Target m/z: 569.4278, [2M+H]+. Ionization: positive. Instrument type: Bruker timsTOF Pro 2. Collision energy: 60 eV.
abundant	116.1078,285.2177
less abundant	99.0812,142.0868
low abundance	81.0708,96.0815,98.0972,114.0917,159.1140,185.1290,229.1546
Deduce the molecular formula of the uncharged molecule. C15H28N2O3. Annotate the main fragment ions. 285.2177 C15H29N2O3+; 159.1140 C7H15N2O2+; 142.0868 C7H12NO2+; 116.1078 C6H14NO+; 99.0812 C6H11O+. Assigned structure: CC(C)(C)OC1CC(NC(=O)N2CCC(CCO)C2)C1.
